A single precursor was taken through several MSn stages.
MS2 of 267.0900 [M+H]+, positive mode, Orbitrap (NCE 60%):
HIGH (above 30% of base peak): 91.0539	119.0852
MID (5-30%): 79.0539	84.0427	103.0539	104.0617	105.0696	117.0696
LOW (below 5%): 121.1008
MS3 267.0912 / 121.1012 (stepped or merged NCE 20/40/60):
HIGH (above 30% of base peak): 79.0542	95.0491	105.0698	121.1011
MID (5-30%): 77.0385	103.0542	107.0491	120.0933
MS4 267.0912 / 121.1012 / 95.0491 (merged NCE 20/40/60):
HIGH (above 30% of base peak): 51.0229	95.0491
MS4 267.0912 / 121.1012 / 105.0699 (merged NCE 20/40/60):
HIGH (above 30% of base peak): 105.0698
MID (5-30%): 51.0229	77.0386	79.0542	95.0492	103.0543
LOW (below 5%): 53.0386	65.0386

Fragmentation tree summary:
C11H15N4O2S+, minus C2H2N4O2S gives C9H13+, minus CH4 gives C8H9+
Question: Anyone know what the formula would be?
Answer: C11H14N4O2S
Question: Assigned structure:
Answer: [nH]1ncnc1NS(=O)(=O)c1c(C)cc(C)cc1C
